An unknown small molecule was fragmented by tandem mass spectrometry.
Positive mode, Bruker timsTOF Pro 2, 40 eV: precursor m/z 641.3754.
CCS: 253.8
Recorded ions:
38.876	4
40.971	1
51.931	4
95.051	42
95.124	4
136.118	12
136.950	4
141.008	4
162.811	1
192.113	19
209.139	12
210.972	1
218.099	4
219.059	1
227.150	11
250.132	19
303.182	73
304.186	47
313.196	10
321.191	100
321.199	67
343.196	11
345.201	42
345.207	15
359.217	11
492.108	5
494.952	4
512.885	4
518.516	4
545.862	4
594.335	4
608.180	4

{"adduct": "[2M+H]+", "precursor_ion": "C32H49N8O6+", "formula": "C16H24N4O3", "rdbe": "7", "groups": "amide; alcohol", "smiles": "C1CCC1=CC(=O)NCC1CC(c2nn(C)c(=O)n2C)CC1O"}
